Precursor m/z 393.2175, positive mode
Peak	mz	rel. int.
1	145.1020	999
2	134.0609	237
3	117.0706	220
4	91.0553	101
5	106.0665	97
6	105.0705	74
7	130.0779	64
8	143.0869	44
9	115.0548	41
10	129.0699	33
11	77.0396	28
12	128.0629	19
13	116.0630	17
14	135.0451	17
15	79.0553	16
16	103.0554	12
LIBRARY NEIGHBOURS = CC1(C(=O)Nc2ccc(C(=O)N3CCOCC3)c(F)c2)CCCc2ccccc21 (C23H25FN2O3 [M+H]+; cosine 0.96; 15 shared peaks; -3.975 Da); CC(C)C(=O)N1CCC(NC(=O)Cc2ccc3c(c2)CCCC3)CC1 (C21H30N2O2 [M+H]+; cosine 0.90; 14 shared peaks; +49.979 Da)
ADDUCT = [M+H]+
CANDIDATE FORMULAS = C24H28N2O3 (+0.6 ppm), C14H29ClF4N6 (+6.1 ppm), C20H34ClFO4 (-7.0 ppm); 66 CHNOPSFCl formulas within 10 ppm
FORMULA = C24H28N2O3
NAME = 1-methyl-N-[2-methyl-4-(morpholine-4-carbonyl)phenyl]-1,2,3,4-tetrahydronaphthalene-1-carboxamide
SMILES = C1CCc2ccccc2C1(C)C(=O)Nc1ccc(C(=O)N2CCOCC2)cc1C
INSTRUMENT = Bruker timsTOF Pro 2
COLLISION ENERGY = 60 eV
CCS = 203.9
